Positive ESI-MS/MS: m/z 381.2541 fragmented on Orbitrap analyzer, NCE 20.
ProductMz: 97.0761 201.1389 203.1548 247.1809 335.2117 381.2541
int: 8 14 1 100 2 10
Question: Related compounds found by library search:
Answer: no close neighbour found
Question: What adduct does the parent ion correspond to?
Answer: [M+H]+
Question: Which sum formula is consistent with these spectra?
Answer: C24H32N2O2
Question: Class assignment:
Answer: Carbonyl compounds
Question: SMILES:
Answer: CCOC(CN1CCN(CC(C)C(=O)c2ccccc2)CC1)c1ccccc1
Question: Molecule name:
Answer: Eprazinone
